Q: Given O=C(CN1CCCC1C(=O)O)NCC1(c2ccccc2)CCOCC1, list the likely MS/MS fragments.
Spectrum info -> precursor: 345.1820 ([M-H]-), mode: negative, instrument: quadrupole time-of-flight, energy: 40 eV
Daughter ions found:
110.0609 85 C6H8NO-
112.0398 68 C5H6NO2-
114.0552 167 C5H8NO2-
125.0711 41 C6H9N2O-
126.0557 999 C6H8NO2-
131.0864 254 C10H11-
161.0971 767 C11H13O-
201.1031 37 C12H13N2O-
273.1609 119 C16H21N2O2-
299.1391 26 C17H19N2O3-
301.1923 40 C18H25N2O2-
327.1705 73 C19H23N2O3-
345.1811 503 C19H25N2O4-
Collision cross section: 195.9
